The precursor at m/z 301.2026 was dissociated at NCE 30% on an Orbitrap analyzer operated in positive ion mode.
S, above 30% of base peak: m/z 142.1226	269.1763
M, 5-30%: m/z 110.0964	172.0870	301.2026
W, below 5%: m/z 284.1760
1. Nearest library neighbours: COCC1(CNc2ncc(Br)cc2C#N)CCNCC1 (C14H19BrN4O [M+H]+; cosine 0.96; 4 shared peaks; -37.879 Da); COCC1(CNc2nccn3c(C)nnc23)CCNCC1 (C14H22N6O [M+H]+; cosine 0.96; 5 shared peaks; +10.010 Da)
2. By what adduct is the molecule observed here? [M+H]+
3. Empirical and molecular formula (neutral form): C17H24N4O
4. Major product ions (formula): 284.1760 C17H22N3O+, 269.1763 C16H21N4+, 172.0870 C10H10N3+, 142.1226 C8H16NO+, 110.0964 C7H12N+
5. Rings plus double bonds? 8
6. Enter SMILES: COCC1(CNc2nc3ccccc3nc2C)CCNCC1
